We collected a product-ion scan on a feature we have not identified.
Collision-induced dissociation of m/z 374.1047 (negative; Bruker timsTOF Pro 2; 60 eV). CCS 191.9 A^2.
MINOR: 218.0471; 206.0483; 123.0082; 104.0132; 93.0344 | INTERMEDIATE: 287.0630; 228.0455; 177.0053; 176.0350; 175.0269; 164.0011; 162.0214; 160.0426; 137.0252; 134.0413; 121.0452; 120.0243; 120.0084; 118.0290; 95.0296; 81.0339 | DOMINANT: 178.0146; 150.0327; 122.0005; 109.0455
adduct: [M-H]-
neutral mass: 375.1118
fragments: 178.0146 C8H4NO4-; 177.0053 C8H3NO4-; 176.0350 C9H6NO3-; 134.0413 C8H5FN-; 121.0452 C8H6F-; 118.0290 C7H4NO-; 109.0455 C7H6F-; 95.0296 C6H4F-
formula: C19H18FNO6
groups: carboxylic acid; amide; methoxy; benzene ring; aryl fluoride
smiles: COc1cc(C(=O)NC(Cc2ccc(F)cc2)C(=O)O)cc2c1OCCO2
